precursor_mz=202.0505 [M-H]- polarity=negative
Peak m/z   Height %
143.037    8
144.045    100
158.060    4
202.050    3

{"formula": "C11H9NO3", "groups": "carboxylic acid; methoxy; benzene ring; pyridine", "smiles": "COc1cc(C(=O)O)c2ccccc2n1", "instrument": "Orbitrap ID-X", "collision_energy": "20% (normalized)"}
